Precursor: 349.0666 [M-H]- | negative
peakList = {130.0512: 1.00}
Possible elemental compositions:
C16H15FN2O4S (+0.6 ppm), C7H14F4N8S2 (+5.7 ppm), C14H21Cl2N2O2P (+6.0 ppm), C13H15N6O2PS (+6.8 ppm), C12H17ClFN4O3P (+8.0 ppm); 126 CHNOPSFCl formulas within 10 ppm
Which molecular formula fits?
C16H15FN2O4S
Formula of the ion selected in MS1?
C16H14FN2O4S-
Give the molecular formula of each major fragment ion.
130.0512 C5H8NO3-
Fragment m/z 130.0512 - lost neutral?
C11H6FNOS
Compound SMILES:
O=C(O)C1CN(C(=O)Cc2csc(-c3cccc(F)c3)n2)CCO1
Assigned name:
4-{2-[2-(3-fluorophenyl)-1,3-thiazol-4-yl]acetyl}morpholine-2-carboxylic acid
Instrument:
Bruker timsTOF Pro 2
Which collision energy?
60 eV
Collision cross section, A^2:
183.4
